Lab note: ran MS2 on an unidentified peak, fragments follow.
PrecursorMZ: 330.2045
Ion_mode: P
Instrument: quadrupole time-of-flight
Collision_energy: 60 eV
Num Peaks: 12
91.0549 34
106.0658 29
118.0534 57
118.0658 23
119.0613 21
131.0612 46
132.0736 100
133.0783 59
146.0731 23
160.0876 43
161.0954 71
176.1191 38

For [M+H]+ the neutral molecule weighs 330.2045 - 1.0073 = 329.1972.
23 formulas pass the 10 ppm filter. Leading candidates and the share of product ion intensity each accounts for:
C13H24FN7O2 -1.0 ppm, 65%
C16H23N7O +2.5 ppm, 71%
C14H28N5O2P -2.5 ppm, 65%
The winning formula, C16H23N7O, shows a +2.5 ppm deviation and RDBE 9.
Interpretation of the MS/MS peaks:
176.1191 C10H14N3+, loss of C6H10N4O
160.0876 C9H10N3+, loss of C7H14N4O
146.0731 C8H8N3+, loss of C8H16N4O
133.0783 C8H9N2+, loss of C8H15N5O
131.0612 C8H7N2+, loss of C8H17N5O
119.0613 C7H7N2+, loss of C9H17N5O
118.0658 C8H8N+, loss of C8H16N6O
118.0534 C7H6N2+, loss of C9H18N5O
Formula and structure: C16H23N7O; CCn1nc(C)c(C(=O)N2CCCC2c2ccc(N(C)C)nn2)n1
